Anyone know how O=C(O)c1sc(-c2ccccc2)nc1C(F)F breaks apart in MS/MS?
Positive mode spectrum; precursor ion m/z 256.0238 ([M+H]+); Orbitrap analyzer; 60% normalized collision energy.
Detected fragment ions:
strong (>30%): 116.049 133.011 160.021
medium (5-30%): 56.979 68.979 88.986 89.039 134.060 151.021 188.016
weak (<5%): 121.011
